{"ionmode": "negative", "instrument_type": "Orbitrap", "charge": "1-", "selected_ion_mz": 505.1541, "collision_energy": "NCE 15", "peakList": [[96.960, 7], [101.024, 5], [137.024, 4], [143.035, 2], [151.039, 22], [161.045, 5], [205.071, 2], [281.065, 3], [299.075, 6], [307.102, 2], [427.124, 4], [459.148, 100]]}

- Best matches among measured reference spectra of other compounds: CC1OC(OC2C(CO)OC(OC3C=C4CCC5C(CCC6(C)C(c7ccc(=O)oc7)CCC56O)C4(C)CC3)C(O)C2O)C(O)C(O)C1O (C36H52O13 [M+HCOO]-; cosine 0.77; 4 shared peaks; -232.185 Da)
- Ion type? [M+HCOO]-
- Candidate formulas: C28H20F4N2 (-0.8 ppm), C18H31Cl2F5O3 (-2.5 ppm), C14H21FN10O7 (-4.3 ppm), C20H28O12 (-4.7 ppm); 147 CHNOPSFCl formulas within 5 ppm
- Molecular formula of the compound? C20H28O12
- Parent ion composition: C21H29O14-
- Assigned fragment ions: 459.148 C20H27O12-, 427.124 C19H23O11-, 299.075 C13H15O8-, 281.065 C13H13O7-, 161.045 C6H9O5-, 151.039 C8H7O3-, 137.024 C7H5O3-, 101.024 C4H5O3-
- What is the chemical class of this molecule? Organic oxygen compounds > Organooxygen compounds > Carbohydrates and carbohydrate conjugates
- Which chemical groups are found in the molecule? ester, alcohol, methoxy, glycoside, benzene ring
- Tentative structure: c1cccc(OC2OC(CO)C(O)C(O)C2OC2OC(C)C(O)C(O)C2O)c1C(=O)OC
